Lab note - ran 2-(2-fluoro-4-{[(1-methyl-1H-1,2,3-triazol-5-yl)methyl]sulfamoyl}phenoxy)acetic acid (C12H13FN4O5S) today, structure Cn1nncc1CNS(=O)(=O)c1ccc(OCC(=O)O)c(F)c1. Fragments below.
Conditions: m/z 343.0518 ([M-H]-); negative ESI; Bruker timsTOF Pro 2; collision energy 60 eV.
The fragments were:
**>30%** 110.018 111.025 125.027 126.012
**5-30%** 107.050 120.022 150.041 188.993
